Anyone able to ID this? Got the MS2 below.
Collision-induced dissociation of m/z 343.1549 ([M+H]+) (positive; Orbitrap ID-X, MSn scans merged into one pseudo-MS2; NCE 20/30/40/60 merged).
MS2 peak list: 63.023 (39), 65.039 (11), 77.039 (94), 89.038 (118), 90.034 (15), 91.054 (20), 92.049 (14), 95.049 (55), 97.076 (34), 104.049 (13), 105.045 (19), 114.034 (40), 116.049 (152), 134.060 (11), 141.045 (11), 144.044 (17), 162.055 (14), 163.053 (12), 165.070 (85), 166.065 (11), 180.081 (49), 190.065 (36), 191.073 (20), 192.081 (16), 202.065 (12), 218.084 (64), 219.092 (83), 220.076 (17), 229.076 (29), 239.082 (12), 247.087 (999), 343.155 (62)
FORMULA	C21H18N4O
GROUPS	benzene ring, pyrazole
SMILES	Cc1cc(C)n(C(=O)c2cnn(-c3ccccc3)c2-c2ccccc2)n1
NAME	1-[(1,5-diphenyl-1H-pyrazol-4-yl)carbonyl]-3,5-dimethyl-1H-pyrazole
